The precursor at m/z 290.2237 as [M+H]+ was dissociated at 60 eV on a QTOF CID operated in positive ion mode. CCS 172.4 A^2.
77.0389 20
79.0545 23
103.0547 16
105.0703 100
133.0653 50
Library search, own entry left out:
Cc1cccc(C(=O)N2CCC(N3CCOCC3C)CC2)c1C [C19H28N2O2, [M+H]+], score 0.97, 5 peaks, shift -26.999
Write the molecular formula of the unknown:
C17H27N3O
Assign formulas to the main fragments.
133.0653 C9H9O+; 105.0703 C8H9+; 103.0547 C8H7+; 79.0545 C6H7+; 77.0389 C6H5+
Please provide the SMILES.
Cc1cccc(C(=O)NCCCN2CCN(C)CC2)c1C
